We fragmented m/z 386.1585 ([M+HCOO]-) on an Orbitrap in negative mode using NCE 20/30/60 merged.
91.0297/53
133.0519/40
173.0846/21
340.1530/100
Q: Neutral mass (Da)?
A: 341.1600
Q: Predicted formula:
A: C16H19N7O2
Q: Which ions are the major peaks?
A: 340.1530 C16H18N7O2-; 133.0519 C6H5N4-; 91.0297 C5H3N2-
Q: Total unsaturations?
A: 11
Q: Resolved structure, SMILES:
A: Cn1c(N2CCC(Nc3ncnn4cccc34)C2)cc(=O)n(C)c1=O
